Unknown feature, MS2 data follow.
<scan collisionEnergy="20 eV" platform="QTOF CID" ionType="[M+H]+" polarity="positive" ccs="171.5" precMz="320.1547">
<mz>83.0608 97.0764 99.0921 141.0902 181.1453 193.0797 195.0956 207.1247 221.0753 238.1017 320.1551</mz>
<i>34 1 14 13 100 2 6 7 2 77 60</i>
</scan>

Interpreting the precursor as [M+H]+ gives M = 320.1547 - 1.0073, i.e. 319.1474 Da.
32 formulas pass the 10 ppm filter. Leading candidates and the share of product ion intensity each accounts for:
C15H21N5OS +2.3 ppm, 100%
C12H19F2N5O3 +5.7 ppm, 100%
C17H22ClN3O +7.2 ppm, 100%
C16H22N3O2P +7.7 ppm, 100%
The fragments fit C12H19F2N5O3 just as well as C15H21N5OS, but the true formula is C15H21N5OS (+2.3 ppm, RDBE 8).
Can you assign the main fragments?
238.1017 C11H16N3OS+, loss of C4H6N2
207.1247 C10H15N4O+, loss of C5H7NS
181.1453 C9H17N4+, loss of C6H5NOS
141.0902 C6H11N3O+, loss of C9H11N2S
99.0921 C5H11N2+, loss of C10H11N3OS
83.0608 C4H7N2+, loss of C11H15N3OS
Substructures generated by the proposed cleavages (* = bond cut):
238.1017 *C1CN(C(=O)NCc2ccsc2)CCN1C
207.1247 *C(=O)N1CCN(C)C(c2nccn2C)C1
181.1453 *N1CCN(C)C(c2nccn2C)C1
141.0902 *NC(=O)N1CCN(C)C(*)C1
Confirmed: C(=O)(NCc1ccsc1)N1CCN(C)C(c2nccn2C)C1 (C15H21N5OS).
